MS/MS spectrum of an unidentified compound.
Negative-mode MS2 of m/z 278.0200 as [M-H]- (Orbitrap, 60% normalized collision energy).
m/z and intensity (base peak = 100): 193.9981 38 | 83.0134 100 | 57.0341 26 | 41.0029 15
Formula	C11H9ClF3NO2
Name	Fasentin
Smiles	CC(=O)CC(=O)Nc1ccc(Cl)c(C(F)(F)F)c1
